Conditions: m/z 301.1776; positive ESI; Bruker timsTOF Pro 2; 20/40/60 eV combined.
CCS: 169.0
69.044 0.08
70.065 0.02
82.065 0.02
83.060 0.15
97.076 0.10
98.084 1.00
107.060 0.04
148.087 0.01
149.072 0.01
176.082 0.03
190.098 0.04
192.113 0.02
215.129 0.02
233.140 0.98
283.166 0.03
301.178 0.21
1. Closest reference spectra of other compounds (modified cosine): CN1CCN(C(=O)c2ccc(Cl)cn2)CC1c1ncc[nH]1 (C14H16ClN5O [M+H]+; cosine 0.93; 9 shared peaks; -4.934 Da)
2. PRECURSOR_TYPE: [M+H]+
3. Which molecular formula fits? C15H20N6O
4. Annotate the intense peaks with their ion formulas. 233.140 C12H17N4O+; 98.084 C5H10N2+; 97.076 C5H9N2+; 83.060 C4H7N2+; 69.044 C3H5N2+
5. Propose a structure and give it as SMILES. Cc1cc(C(=O)N2CCN(C)C(c3ncc[nH]3)C2)nc(C)n1
